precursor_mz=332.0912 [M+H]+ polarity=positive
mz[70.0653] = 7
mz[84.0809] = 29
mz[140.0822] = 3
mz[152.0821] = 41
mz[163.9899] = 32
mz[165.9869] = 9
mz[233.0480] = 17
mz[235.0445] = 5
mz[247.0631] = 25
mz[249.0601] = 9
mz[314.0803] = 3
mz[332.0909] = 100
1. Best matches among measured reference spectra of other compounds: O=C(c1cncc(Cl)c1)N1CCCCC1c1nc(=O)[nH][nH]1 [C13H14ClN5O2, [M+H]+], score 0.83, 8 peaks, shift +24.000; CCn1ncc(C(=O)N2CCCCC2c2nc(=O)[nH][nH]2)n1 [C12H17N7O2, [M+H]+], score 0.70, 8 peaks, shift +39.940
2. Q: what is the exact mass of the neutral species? 331.0836
3. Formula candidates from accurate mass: C15H14ClN5O2 (+1.0 ppm), C12H15ClFN5O3 (-2.5 ppm), C9H15F6NO5 (-4.6 ppm), C13H18NO7P (+5.5 ppm), C9H16ClF2N5O4 (-5.9 ppm); 75 CHNOPSFCl formulas within 10 ppm
4. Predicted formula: C15H14ClN5O2
5. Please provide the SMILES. N#Cc1ccc(Cl)c(C(=O)N2CCCCC2c2nc(=O)[nH][nH]2)c1
6. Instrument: Bruker timsTOF Pro 2
7. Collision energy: 20 eV
8. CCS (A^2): 179.2
